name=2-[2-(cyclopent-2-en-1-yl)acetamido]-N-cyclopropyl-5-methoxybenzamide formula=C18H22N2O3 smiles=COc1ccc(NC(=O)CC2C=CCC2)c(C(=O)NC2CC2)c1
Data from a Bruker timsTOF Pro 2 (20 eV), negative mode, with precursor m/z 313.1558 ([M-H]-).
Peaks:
161.036 3 C8H5N2O2-
190.075 14 C10H10N2O2-
205.098 100 C11H13N2O2-
280.122 3 C17H16N2O2-
295.146 6 C18H19N2O2-
298.132 7 C17H18N2O3-
313.156 65 C18H21N2O3-
